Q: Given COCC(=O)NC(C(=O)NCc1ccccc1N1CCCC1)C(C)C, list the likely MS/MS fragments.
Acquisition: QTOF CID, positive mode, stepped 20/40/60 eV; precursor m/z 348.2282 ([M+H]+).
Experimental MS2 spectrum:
Mass | relative abundance % | assignment
--- | --- | ---
84.0806 | 4 | C5H10N+
91.0545 | 9 | C7H7+
117.0577 | 3 | C8H7N+
118.0655 | 13 | C8H8N+
144.1023 | 13 | C7H14NO2+
145.0973 | 3 | C6H13N2O2+
148.1124 | 9 | C10H14N+
158.0968 | 4 | C11H12N+
160.1124 | 100 | C11H14N+
172.0971 | 5 | C8H14NO3+
348.2281 | 21 | C19H30N3O3+
Collision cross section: 183.7
